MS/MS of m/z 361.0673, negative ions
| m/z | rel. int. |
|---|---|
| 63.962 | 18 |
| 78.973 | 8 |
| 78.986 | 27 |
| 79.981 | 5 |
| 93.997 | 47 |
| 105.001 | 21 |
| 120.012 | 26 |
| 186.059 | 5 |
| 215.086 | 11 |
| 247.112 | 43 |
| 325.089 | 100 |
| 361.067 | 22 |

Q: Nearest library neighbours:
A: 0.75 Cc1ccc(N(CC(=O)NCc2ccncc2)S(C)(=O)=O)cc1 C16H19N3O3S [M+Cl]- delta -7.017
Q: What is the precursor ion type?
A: [M+Cl]-
Q: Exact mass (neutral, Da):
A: 326.0970
Q: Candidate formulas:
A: C13H24Cl2N2OS (-2.3 ppm), C11H22N2O5S2 (+2.7 ppm), C9H19N4O7P (-3.8 ppm); 36 CHNOPSFCl formulas within 5 ppm
Q: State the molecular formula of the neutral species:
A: C11H22N2O5S2
Q: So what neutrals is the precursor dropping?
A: ClH (hydrogen chloride) to 325.089
Q: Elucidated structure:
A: C1CN(S(C)(=O)=O)CCC1(CNS(=O)(=O)C1CC1)OC
Q: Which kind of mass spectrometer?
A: Orbitrap ID-X, MSn scans merged into one pseudo-MS2
Q: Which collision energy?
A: NCE 15/20/40/60 merged
